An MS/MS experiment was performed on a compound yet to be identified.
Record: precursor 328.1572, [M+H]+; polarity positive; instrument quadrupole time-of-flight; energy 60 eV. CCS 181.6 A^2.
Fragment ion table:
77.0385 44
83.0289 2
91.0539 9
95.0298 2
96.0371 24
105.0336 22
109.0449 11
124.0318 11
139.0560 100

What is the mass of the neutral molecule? 327.1495
What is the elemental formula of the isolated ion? C17H19FN5O+
For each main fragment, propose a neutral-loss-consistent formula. 139.0560 C8H8FO+, 109.0449 C7H6F+, 105.0336 C7H5O+, 96.0371 C6H5F+, 77.0385 C6H5+
Key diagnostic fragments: 109.0449 = fluorobenzyl, 91.0539 = benzyl/tropylium, 77.0385 = phenyl
Neutral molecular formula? C17H18FN5O
Unsaturation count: 11
Structure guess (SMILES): COc1ccc(CN2CCN(c3nccnc3C#N)CC2)cc1F
